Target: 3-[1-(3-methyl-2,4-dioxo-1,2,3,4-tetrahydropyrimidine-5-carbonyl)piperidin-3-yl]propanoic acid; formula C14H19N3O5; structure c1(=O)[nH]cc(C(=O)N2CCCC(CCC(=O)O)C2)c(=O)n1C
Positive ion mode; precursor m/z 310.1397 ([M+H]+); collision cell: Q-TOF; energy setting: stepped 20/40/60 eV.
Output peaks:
MAJOR (over 30%) at m/z 96.0819,140.1085,158.1185.
MODERATE (5 to 30%) at m/z 153.0304,310.1403.
MINOR (up to 5%) at m/z 68.9984,95.0869,96.0089,292.1299.
